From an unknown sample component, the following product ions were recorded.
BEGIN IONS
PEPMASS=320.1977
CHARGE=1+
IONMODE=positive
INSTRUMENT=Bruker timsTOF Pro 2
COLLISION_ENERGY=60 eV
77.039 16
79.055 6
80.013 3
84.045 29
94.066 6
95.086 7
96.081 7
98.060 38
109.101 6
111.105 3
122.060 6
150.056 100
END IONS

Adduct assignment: [M+H]+
Precursor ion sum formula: C17H26N3O3+
Write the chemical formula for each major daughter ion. 150.056 C8H8NO2+; 98.060 C5H8NO+; 84.045 C4H6NO+
Composition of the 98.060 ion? C5H8NO+
Going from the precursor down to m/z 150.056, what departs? C9H18N2O
Formula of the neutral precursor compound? C17H25N3O3
Degrees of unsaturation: 7
Structure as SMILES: CC(C)(C)C1NC(=O)CCC1NC(=O)c1noc2c1CCCC2
